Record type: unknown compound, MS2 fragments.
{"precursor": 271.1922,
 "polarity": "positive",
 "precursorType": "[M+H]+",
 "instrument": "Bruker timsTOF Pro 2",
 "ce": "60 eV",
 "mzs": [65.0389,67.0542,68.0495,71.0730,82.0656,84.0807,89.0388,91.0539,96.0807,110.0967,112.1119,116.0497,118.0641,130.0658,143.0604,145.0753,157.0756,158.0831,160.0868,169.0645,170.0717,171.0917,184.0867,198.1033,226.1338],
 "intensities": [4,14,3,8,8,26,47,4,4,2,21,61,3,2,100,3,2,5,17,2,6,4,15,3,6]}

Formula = C16H22N4
Smiles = Cc1ccc2ncnc(NC3CCCC3N(C)C)c2c1
